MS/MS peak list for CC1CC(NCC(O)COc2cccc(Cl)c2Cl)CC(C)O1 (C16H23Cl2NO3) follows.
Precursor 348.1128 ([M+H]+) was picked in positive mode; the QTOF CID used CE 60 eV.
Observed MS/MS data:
(67.055 : 6) C5H7+; (68.050 : 3) C4H6N+; (69.070 : 100) C5H9+; (82.066 : 3) C5H8N+; (102.046 : 8); (111.000 : 28) C6H4Cl+; (131.052 : 4); (137.017 : 9) C8H6Cl+; (137.023 : 2); (144.961 : 15) C6H3Cl2+; (146.976 : 8) C6H5Cl2+; (165.010 : 4) C9H6ClO+; (166.017 : 3); (174.972 : 9) C7H5Cl2O+
